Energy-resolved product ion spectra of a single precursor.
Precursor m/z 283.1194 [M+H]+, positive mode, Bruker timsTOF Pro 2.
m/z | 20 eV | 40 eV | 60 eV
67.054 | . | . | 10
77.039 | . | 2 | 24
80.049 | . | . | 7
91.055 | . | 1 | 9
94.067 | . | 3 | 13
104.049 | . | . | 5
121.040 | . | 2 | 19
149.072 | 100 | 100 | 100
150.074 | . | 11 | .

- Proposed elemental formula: C15H14N4O2
- Identify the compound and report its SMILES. N#Cc1ccc(O)c(NC(=O)c2[nH]nc3c2CCCC3)c1
